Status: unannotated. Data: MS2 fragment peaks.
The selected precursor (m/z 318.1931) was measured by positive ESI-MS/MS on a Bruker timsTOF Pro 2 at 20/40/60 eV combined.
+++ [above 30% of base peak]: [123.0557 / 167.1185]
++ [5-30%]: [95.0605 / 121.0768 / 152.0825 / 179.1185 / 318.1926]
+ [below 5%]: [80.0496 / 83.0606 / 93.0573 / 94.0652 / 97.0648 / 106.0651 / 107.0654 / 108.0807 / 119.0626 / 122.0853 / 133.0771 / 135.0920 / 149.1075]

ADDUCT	[M+H]+
FORMULA	C16H23N5O2
SMILES	CCc1cc(C(=O)NCC2CCCOC2c2ccnn2C)[nH]n1
